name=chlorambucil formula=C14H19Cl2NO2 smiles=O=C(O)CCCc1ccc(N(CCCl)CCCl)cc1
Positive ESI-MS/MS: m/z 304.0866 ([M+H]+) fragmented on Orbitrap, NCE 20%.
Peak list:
**S, 30-100%** 304.086 [C14H20Cl2NO2+]
**M, 5-30%** 241.086 [C12H16ClNO2+]
**W, 0-5%** 46.065	192.102 [C11H14NO2+]	168.058 [C9H11ClN+]	286.076 [C14H18Cl2NO+]
